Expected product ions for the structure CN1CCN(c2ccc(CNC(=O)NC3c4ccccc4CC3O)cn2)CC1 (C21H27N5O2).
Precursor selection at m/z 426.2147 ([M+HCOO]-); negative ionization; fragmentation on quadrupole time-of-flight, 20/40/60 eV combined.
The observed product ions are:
+++ [over 30%] | 130.066 [C9H8N-] 362.198 [C21H24N5O-] 380.209 [C21H26N5O2-]
++ [5 to 30%] | 148.076 [C9H10NO-] 231.125 [C12H15N4O-]
+ [up to 5%] | 174.056 [C10H8NO2-] 352.212 [C20H26N5O-] 426.209
Ion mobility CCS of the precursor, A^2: 215.6
